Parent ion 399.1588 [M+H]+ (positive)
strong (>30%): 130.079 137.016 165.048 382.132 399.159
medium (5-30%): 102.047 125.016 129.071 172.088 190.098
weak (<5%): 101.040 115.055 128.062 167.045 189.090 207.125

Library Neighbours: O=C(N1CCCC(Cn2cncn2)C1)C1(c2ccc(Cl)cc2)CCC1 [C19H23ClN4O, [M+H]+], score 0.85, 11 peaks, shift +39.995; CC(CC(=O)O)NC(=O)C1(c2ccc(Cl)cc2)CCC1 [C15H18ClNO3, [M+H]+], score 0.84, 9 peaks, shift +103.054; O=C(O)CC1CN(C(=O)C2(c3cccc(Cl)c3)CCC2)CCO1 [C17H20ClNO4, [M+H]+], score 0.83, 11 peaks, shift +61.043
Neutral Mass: 398.1510
Candidate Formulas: C21H23ClN4O2 (+1.4 ppm), C17H21F3N6S (+3.7 ppm), C17H19ClN10 (+8.2 ppm); 138 CHNOPSFCl formulas within 10 ppm
Formula: C21H23ClN4O2
Fragments: 382.132 C21H21ClN3O2+, 165.048 C10H10Cl+, 137.016 C8H6Cl+, 130.079 C10H10+, 129.071 C10H9+
Rdbe: 12
Smiles: NC(=O)c1cccnc1N1CCN(C(=O)C2(c3ccc(Cl)cc3)CCC2)CC1
Instrument: Bruker timsTOF Pro 2
Collision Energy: stepped 20/40/60 eV
Ccs: 192.2
